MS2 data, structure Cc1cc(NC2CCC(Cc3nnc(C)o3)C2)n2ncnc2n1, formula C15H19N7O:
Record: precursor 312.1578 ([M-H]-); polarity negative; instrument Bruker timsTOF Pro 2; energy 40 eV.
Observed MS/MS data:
strong (>30%): 147.0559 [C8H7N2O-] 148.0627 [C6H6N5-] 225.0892 255.1365 270.1474 [C13H16N7-]
medium (5-30%): 83.0364 174.0782 [C8H8N5-] 253.1203
CCS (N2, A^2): 174.2
